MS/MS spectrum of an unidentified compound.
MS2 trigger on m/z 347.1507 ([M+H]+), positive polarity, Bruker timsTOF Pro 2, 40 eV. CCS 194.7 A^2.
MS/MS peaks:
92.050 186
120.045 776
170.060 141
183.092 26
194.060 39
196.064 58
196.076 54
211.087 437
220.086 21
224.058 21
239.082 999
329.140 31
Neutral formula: C20H18N4O2. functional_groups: amide, benzene ring, pyridine. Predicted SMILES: Cc1ncccc1C(=O)Nc1cccc(C(=O)NCc2ccccn2)c1.
